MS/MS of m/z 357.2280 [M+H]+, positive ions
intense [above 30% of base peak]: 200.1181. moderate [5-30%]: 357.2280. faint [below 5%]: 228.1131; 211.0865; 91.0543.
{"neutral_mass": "356.2212", "formula": "C20H28N4O2", "precursor_ion": "C20H29N4O2+", "fragments": "200.1181 C12H14N3+, 91.0543 C7H7+", "smiles": "C(C)(NC(=O)C(N)Cc1cn(Cc2ccccc2)cn1)C1CCOCC1", "instrument": "Orbitrap ID-X", "collision_energy": "NCE 30"}
